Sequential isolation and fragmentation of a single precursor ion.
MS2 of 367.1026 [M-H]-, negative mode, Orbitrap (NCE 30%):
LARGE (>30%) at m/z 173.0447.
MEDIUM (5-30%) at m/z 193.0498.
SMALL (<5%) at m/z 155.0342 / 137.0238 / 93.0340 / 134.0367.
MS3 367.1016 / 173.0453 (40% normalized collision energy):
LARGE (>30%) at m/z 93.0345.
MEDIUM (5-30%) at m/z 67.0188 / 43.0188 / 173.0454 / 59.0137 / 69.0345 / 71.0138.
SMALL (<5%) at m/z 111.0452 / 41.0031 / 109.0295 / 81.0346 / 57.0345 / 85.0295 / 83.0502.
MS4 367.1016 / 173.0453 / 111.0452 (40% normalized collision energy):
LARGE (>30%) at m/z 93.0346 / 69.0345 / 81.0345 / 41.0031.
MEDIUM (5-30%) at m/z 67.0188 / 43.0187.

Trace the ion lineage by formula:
C17H19O9-, minus C10H10O4 gives C7H9O5-, minus CH2O3 gives C6H7O2-
FORMULA: C17H20O9
CLASS: Organic oxygen compounds > Organooxygen compounds > Alcohols and polyols
NAME: 4-Feruloylquinic acid
SMILES: COc1cc(C=CC(=O)OC2C(O)CC(O)(C(=O)O)CC2O)ccc1O
